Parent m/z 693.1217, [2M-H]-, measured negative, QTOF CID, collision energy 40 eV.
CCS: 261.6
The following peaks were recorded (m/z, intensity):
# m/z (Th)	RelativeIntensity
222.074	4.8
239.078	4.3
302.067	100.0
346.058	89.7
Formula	C14H15F2NO5S
Smiles	C1C(CC(=O)Nc2cc(C(=O)O)cc(S(C)(=O)=O)c2)CC1(F)F
